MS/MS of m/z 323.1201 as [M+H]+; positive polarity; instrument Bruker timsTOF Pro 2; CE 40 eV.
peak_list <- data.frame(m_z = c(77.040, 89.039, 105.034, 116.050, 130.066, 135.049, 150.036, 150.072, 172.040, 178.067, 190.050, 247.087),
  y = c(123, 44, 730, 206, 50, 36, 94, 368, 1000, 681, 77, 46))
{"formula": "C19H15FN2O2", "smiles": "O=C(c1cc(-c2ccccc2)on1)N1CCCc2cccc(F)c21"}
